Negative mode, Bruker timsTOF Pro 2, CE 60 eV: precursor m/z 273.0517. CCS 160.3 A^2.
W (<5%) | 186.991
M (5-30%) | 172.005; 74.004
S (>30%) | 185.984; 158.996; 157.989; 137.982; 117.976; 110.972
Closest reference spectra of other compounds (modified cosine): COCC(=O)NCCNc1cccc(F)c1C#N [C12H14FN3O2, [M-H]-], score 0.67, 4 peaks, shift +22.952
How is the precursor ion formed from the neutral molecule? [M-H]-
Neutral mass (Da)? 274.0588
Identify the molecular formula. C11H12F2N2O2S
What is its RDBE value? 6
Give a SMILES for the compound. CSc1c(F)cc(NC(=O)CNC(C)=O)cc1F
